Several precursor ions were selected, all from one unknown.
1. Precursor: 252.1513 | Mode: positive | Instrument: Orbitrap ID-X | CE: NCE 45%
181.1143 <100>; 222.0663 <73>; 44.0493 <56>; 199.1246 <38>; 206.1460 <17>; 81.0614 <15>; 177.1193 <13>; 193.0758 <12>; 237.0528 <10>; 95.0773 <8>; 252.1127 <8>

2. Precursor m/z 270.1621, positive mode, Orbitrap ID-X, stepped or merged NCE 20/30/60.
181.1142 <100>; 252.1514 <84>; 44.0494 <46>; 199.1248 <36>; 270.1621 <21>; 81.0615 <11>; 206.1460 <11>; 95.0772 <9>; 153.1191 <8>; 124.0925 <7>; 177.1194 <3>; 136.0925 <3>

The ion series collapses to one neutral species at 287.1652 from 252.1513 as [M+H-2H2O]+; 287.1654 from 270.1621 as [M+H-H2O]+.
- Best-fit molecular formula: C11H22BN3O5
- What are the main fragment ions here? from the [M+H-2H2O]+ precursor, 206.1460 C10H17BN3O+, 199.1246 C8H16BN2O3+, 181.1143 C8H14BN2O2+, 177.1193 C9H14BN2O+, 44.0493 C2H6N+
- What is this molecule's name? Numidargistat
- What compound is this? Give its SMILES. CC(N)C(=O)N1CC(CCCB(O)O)C(N)(C(=O)O)C1
